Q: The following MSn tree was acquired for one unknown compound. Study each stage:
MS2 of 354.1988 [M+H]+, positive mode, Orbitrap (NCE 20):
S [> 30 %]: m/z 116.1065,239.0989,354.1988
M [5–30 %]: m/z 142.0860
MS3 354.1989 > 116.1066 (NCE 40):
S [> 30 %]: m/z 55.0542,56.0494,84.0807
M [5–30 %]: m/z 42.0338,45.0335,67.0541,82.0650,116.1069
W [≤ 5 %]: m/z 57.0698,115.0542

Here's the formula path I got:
C18H26F2N3O2+ -(C12H12F2N2O)-> C6H14NO+
Q: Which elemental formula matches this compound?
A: C18H25F2N3O2
Q: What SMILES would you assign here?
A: COCC1CCN(C(=O)NC2CCN(C)C2c2ccc(F)c(F)c2)C1
